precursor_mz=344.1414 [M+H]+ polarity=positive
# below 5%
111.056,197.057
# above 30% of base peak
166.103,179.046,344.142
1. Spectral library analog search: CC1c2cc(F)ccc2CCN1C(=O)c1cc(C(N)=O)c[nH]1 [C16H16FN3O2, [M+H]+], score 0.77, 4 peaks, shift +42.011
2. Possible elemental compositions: C18H18FN3O3 (+2.6 ppm), C10H22FN5O5S (+4.5 ppm), C13H18F5N3O2 (+6.4 ppm), C16H17F4N3O (+9.8 ppm); 60 CHNOPSFCl formulas within 10 ppm
3. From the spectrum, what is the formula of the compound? C18H18FN3O3
4. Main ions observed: 179.046 C8H7N2O3+; 166.103 C10H13FN+
5. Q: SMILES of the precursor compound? C1N(C(=O)c2c[nH]c(=O)n(C3CC3)c2=O)c2cc(F)ccc2C1(C)C
6. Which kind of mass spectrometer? Bruker timsTOF Pro 2
7. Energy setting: 20 eV
8. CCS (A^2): 180.4
